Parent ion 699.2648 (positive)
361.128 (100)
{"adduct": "[2M+Na]+", "formula": "C18H18N4O3", "precursor_ion": "C36H36N8NaO6+", "fragments": "361.128 C18H18N4NaO3+", "instrument": "Bruker timsTOF Pro 2", "collision_energy": "40 eV", "ccs": "265.1"}
